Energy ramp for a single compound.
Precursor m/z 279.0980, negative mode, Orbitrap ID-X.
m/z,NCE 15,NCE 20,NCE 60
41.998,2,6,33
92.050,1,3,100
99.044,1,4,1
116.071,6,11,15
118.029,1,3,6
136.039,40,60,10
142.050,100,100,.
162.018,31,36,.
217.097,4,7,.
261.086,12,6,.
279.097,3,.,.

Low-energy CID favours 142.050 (C6H8NO3-), whereas high-energy CID favours 92.050 (C6H6N-).
How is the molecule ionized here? [M-H]-. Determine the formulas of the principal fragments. 261.086 C13H13N2O4-; 162.018 C8H4NO3-; 142.050 C6H8NO3-; 136.039 C7H6NO2-; 116.071 C5H10NO2-; 92.050 C6H6N-; 41.998 CNO-. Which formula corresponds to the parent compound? C13H16N2O5. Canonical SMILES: C(=O)(O)C(NC(=O)Nc1ccccc1C(=O)O)C(C)C.
